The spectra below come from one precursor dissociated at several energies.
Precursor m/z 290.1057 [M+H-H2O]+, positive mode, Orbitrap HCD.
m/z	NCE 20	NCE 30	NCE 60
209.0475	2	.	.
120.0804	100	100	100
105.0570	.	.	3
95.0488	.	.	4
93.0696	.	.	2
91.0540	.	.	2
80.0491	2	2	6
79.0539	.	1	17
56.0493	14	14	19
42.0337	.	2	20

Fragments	120.0804 C8H10N+; 79.0539 C6H7+; 56.0493 C3H6N+; 42.0337 C2H4N+
Formula	C15H18ClN3O2
Smiles	Cn1cccc1C(O)CCNC(=O)Nc1ccccc1Cl
